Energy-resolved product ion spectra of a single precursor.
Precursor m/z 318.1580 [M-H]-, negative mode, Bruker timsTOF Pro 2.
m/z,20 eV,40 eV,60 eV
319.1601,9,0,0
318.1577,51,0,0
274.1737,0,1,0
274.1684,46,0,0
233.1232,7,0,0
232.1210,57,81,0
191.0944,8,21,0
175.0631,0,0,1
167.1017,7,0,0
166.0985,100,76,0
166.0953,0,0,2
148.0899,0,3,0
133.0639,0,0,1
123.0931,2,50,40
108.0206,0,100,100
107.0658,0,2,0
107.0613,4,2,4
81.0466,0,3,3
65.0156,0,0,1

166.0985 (C8H12N3O-) is most intense at low collision energy but is overtaken by 108.0206 (C4H2N3O-) at high collision energy.
FORMULA	C15H21N5O3
SMILES	CC(C)(C)c1cc(C(=O)Nc2ccn(C(C)(C)C(=O)O)n2)[nH]n1
NAME	2-[3-(3-tert-butyl-1H-pyrazole-5-amido)-1H-pyrazol-1-yl]-2-methylpropanoic acid
